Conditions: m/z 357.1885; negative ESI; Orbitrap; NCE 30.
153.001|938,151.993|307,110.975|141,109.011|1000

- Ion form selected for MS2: [M-H]-
- Which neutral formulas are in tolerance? C16H33Cl2FN2O (+1.1 ppm), C22H30O2S (-2.4 ppm), C15H30N6S2 (-4.4 ppm); 22 CHNOPSFCl formulas within 5 ppm
- Anyone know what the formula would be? C22H30O2S
- Write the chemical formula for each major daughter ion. 153.001 C7H5O2S-; 151.993 C7H4O2S-; 109.011 C6H5S-
- What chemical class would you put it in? Prenol lipids / Sesquiterpenoids
- Structure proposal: CC(C)=CCCC(C)=CCCC(C)=CCSc1ccccc1C(=O)O
- Compound: Salirasib
